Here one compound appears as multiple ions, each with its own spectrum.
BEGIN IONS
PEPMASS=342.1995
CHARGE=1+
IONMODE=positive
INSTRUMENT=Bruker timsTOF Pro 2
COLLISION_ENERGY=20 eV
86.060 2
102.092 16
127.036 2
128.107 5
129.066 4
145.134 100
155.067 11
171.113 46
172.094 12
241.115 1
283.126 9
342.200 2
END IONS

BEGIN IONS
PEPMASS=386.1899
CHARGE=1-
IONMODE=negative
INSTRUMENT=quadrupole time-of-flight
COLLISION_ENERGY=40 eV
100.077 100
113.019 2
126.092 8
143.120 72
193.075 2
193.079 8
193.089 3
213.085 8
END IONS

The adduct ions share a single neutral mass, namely 341.1922 from 342.1995 as [M+H]+, 341.1917 from 386.1899 as [M+HCOO]-.
What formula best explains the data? C17H25F2N3O2. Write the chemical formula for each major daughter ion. from the [M+HCOO]- precursor, 213.085 C10H11F2N2O-, 193.079 C10H10FN2O-, 143.120 C7H15N2O-, 126.092 C7H12NO-, 100.077 C5H10NO-. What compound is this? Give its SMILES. CCC(NC(=O)NC(C)CC(=O)NC(C)C)c1cc(F)ccc1F.
